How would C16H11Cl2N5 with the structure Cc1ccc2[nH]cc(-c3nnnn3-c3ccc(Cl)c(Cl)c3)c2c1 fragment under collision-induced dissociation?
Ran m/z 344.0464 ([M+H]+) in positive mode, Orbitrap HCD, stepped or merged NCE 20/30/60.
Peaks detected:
# Less abundant (5 to 30%)
316.040 145.076 246.103 289.030 157.076 156.068 131.073 [C9H9N+]
# Abundant (over 30%)
281.072 301.029 280.064 130.065 [C9H8N+] 344.046 [C16H12Cl2N5+]
